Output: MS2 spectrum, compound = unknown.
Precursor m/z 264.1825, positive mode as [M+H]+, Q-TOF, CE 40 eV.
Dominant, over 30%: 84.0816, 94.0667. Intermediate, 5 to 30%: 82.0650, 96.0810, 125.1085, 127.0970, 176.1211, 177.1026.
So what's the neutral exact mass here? 263.1746. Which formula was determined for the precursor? C13H22N5O+. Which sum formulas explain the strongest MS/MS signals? 125.1085 C7H13N2+; 96.0810 C6H10N+; 94.0667 C6H8N+; 84.0816 C5H10N+; 82.0650 C5H8N+. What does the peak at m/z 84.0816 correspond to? C5H10N+. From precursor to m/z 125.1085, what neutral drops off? C6H9N3O. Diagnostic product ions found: 84.0816 = tetrahydropyridinium (piperidine type). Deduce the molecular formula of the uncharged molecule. C13H21N5O. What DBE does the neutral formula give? 6. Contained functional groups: amide; secondary amine; piperidine. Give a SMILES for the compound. CNC1CCCN(C(=O)Cn2cc(C3CC3)nn2)C1.
